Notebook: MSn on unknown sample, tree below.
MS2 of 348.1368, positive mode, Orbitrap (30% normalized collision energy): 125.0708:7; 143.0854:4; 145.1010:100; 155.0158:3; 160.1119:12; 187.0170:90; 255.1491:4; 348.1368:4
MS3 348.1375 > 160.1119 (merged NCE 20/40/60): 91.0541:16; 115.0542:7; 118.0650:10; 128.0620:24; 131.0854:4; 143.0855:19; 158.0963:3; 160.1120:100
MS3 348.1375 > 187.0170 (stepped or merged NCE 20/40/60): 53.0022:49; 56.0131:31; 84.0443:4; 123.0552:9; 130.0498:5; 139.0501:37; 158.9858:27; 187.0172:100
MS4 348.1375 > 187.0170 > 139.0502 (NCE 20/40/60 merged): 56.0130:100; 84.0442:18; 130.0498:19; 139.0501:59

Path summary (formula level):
C17H22N3O3S+ -(C6H8N2O3S)-> C11H14N+
C17H22N3O3S+ -(C11H15N)-> C6H7N2O3S+ -(OS)-> C6H7N2O2+
{"adduct": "[M+H]+", "formula": "C17H21N3O3S", "smiles": "Cc1cccc(C2CCCN2S(=O)(=O)c2cnn3c2OCCC3)c1"}
